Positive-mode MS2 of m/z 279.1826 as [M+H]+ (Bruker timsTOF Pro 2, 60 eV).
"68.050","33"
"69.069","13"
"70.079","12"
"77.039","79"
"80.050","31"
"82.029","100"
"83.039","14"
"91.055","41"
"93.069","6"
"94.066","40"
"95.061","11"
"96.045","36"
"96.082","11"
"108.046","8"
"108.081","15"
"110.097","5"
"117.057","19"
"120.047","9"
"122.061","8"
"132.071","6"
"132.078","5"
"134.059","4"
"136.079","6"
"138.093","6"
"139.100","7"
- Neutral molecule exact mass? 278.1743
- Possible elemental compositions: C11H23FN4O3 (-0.3 ppm), C12H27N2O3P (-2.2 ppm), C14H22N4O2 (+3.8 ppm), C11H26N4O2S (-8.4 ppm), C9H20F2N8 (-9.3 ppm); 9 CHNOPSFCl formulas within 10 ppm
- Molecular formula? C14H22N4O2
- What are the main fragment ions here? 120.047 C7H6NO+, 108.081 C7H10N+, 108.046 C6H6NO+, 96.082 C6H10N+, 94.066 C6H8N+, 83.039 C4H5NO+, 82.029 C4H4NO+, 80.050 C5H6N+
- Deduced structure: CC(C)(O)Cc1cn(Cc2coc(C(C)(C)C)n2)nn1
